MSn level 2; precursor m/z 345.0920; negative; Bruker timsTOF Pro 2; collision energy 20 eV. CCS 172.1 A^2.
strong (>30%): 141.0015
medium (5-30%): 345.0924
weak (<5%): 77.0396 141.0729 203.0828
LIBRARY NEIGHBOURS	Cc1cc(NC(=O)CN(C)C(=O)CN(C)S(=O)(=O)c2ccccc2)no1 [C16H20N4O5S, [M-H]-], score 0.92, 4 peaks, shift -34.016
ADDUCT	[M-H]-
NEUTRAL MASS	346.0987
FORMULA	C17H18N2O4S
FRAGMENTS	141.0015 C6H5O2S-
NAME	(2S)-1-(benzenesulfonyl)-N-(2-hydroxyphenyl)pyrrolidine-2-carboxamide
SMILES	O=C(Nc1ccccc1O)C1CCCN1S(=O)(=O)c1ccccc1
